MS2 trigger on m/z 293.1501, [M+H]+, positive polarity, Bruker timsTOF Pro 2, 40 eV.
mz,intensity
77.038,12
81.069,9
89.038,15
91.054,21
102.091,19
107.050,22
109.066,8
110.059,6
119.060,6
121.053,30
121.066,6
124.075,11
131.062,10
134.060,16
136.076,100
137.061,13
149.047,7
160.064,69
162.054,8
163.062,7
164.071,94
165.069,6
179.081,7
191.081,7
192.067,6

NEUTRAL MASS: 292.1423
PRECURSOR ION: C15H21N2O4+
FRAGMENTS: 160.064 C9H8N2O+; 121.053 C7H7NO+; 107.050 C7H7O+
DIAGNOSTIC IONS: 107.050 = hydroxybenzyl, 91.054 = benzyl/tropylium, 77.038 = phenyl
FORMULA: C15H20N2O4
RDBE: 7
GROUPS: alcohol, methoxy, benzene ring
SMILES: COc1cc(CO)ccc1OCc1noc(C(C)(C)C)n1
